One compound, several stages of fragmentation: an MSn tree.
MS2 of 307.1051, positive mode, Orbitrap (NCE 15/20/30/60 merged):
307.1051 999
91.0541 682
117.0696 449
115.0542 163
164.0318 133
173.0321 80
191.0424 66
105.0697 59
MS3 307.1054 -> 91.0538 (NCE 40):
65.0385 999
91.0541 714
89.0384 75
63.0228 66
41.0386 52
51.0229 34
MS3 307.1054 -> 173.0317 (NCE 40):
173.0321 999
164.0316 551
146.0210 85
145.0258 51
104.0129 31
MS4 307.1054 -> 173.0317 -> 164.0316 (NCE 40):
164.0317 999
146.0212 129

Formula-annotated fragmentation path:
C16H14F3N2O+ -(C9H7F3N2O)-> C7H7+
C16H14F3N2O+ -(C9H10O)-> C7H4F3N2+
{"adduct": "[M+H]+", "formula": "C16H13F3N2O", "smiles": "FC(F)(F)c1ccc(C2=NC(Cc3ccccc3)CO2)nc1"}
